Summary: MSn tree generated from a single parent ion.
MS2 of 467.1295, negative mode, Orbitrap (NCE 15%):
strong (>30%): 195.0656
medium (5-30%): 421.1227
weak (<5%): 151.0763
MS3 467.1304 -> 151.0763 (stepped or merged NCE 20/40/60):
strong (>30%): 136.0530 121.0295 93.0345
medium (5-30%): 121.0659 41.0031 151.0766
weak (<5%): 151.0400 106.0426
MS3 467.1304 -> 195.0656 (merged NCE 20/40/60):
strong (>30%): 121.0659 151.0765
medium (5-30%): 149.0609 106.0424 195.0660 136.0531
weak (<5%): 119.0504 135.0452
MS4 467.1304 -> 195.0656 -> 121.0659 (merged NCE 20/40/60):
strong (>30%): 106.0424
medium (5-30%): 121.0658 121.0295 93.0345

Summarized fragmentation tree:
C20H23N2O11- -(C11H12N2O9)-> C9H11O2-
C20H23N2O11- -(C10H12N2O7)-> C10H11O4- -(C2H2O3)-> C8H9O-
Precursor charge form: [M+HCOO]-
Which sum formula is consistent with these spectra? C19H22N2O9
Compound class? Pyrimidine nucleosides
What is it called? kipukasin E
Output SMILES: COc1cc(C)c(C(=O)OC2C(O)C(CO)OC2n2ccc(=O)[nH]c2=O)c(OC)c1
